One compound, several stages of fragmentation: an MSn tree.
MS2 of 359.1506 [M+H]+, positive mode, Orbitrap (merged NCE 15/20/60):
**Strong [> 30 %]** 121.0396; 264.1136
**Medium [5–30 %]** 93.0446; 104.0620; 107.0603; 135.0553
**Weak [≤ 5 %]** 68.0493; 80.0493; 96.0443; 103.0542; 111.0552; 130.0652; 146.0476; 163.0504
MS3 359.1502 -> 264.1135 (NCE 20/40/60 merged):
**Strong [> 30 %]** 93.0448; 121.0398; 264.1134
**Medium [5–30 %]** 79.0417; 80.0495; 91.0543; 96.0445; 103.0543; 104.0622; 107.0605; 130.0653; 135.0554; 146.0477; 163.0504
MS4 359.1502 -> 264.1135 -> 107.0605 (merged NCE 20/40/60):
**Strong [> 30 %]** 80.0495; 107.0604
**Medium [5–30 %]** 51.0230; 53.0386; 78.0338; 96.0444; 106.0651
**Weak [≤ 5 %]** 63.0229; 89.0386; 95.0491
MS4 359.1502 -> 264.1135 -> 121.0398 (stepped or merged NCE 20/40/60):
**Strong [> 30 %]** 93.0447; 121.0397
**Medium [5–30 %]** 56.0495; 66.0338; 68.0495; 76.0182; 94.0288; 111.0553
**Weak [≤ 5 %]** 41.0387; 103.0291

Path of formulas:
C21H19N4O2+ -(C5H5NO)-> C16H14N3O+
FORMULA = C21H18N4O2
SMILES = Nc1ncccc1-c1cc(Cc2ccc(COc3ccccn3)cc2)no1
